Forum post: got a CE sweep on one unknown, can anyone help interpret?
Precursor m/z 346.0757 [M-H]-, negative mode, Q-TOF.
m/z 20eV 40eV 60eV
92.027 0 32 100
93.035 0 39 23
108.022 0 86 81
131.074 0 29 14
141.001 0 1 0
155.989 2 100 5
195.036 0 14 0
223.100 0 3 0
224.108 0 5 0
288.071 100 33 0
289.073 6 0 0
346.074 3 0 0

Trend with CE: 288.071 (C15H14NO3S-) dominant early, 92.027 (C6H4O-) dominant late.
Question: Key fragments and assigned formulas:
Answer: 288.071 C15H14NO3S-; 195.036 C9H9NO2S-; 155.989 C6H4O3S-; 131.074 C9H9N-; 93.035 C6H5O-; 92.027 C6H4O-
Question: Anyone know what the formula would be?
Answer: C17H17NO5S
Question: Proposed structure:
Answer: c1(OCC(=O)O)ccc(S(=O)(=O)Nc2ccc3c(c2)CCC3)cc1
